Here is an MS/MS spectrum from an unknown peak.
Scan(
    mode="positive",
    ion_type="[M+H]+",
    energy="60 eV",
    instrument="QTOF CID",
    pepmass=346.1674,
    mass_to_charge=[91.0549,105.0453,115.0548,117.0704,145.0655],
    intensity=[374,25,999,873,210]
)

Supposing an [M+H]+ ion, M works out to 346.1674 - 1.0073 = 345.1601 Da.
Accurate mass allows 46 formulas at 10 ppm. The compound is C20H19N5O (+3.4 ppm, 14 rings plus double bonds).
How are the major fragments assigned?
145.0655 C10H9O+, loss of C10H11N5
117.0704 C9H9+, loss of C11H11N5O
115.0548 C9H7+, loss of C11H13N5O
91.0549 C7H7+, loss of C13H13N5O; benzyl/tropylium
Parts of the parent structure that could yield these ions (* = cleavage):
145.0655 *C(=O)c1cccc2c1CCC2
117.0704 *c1cccc2c1CCC2
115.0548 *c1cccc2c1CCC2
Compound: O=C(c1cccc2c1CCC2)N1CCn2c(nnc2-c2cccnc2)C1; Formula: C20H19N5O
